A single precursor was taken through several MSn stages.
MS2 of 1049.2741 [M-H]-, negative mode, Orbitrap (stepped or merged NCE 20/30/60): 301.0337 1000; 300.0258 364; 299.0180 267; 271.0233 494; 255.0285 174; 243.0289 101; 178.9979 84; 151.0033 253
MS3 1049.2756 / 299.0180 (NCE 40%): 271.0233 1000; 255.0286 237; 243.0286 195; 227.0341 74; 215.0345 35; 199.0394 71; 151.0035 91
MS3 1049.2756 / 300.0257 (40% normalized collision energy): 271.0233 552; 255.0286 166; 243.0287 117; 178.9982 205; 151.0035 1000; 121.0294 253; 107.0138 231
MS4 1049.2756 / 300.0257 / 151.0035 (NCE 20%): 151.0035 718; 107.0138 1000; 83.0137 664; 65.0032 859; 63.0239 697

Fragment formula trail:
C47H53O27-, minus C32H46O20 gives C15H7O7-
C47H53O27-, minus C32H45O20 gives C15H8O7-
Formula	C47H54O27
Name	Camelliquercetiside A
Smiles	CC1OC(OCC2OC(Oc3c(-c4ccc(O)c(O)c4)oc4cc(O)cc(O)c4c3=O)C(OC(=O)C=Cc3ccc(O)cc3)C(OC3OCC(O)C(O)C3O)C2O)C(O)C(OC2OC(CO)C(O)C(O)C2O)C1O
